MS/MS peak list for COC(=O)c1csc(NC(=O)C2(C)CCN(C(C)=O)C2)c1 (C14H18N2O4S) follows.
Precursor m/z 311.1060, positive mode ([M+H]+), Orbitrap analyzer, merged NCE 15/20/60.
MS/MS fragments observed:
ABUNDANT, >30%	84.080 [C5H10N+]
LESS ABUNDANT, 5-30%	311.106 [C14H19N2O4S+] / 126.091 [C7H12NO+] / 297.091 [C13H17N2O4S+] / 279.080 [C13H15N2O3S+]
LOW ABUNDANCE, <5%	172.097 / 55.054 [C4H7+] / 67.054 [C5H7+] / 82.065 [C5H8N+]
